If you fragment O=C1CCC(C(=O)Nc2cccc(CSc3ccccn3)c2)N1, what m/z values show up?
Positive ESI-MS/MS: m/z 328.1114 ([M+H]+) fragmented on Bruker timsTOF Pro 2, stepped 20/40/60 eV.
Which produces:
91.055 6
93.057 4
106.067 5
107.073 4
108.083 7
117.071 4
120.081 8
132.082 5
133.075 6
144.082 48
161.109 32
172.077 9
189.103 74
217.081 9
217.098 21
328.112 100
Ion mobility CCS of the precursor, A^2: 174.5
